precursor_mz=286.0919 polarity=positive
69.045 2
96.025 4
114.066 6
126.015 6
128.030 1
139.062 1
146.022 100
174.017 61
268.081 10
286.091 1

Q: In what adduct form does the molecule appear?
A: [M+H]+
Q: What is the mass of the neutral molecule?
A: 285.0837
Q: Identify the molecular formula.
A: C11H10F3N5O
Q: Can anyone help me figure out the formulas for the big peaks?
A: 268.081 C11H9F3N5+, 174.017 C7H3F3NO+, 146.022 C6H3F3N+, 126.015 C6H2F2N+
Q: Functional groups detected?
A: amide, pyridine, trifluoromethyl
Q: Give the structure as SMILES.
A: c1cc(C(=O)Nc2nc(C)nn2C)cnc1C(F)(F)F
Q: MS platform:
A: Bruker timsTOF Pro 2
Q: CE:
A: 40 eV
Q: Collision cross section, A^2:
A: 162.7
